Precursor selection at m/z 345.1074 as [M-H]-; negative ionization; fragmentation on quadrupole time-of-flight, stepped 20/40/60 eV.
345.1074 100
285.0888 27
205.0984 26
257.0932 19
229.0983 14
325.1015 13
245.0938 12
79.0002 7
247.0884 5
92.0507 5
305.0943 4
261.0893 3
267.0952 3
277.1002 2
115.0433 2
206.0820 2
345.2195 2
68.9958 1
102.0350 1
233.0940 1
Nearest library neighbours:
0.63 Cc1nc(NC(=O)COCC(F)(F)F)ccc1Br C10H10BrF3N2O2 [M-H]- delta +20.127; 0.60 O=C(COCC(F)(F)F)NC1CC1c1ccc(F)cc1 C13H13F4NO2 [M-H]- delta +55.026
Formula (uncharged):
C15H17F3N2O4
Annotate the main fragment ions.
285.0888 C15H13N2O4-; 257.0932 C14H13N2O3-; 205.0984 C11H13N2O2-
What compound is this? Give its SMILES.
O=C(COCC(F)(F)F)Nc1ccc(C(=O)N2CCOCC2)cc1
